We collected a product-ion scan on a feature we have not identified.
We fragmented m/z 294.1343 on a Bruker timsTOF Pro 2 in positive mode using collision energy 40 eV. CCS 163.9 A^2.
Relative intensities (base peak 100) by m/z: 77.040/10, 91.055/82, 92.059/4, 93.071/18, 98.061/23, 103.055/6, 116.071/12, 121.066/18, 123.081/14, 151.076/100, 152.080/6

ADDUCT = [M+H]+
FORMULA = C15H19NO5
GROUPS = carboxylic acid, amide, methoxy, benzene ring, pyrrolidine
SMILES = COc1cccc(OC)c1CC(=O)N1CCC(C(=O)O)C1
NAME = 1-[2-(2,6-dimethoxyphenyl)acetyl]pyrrolidine-3-carboxylic acid
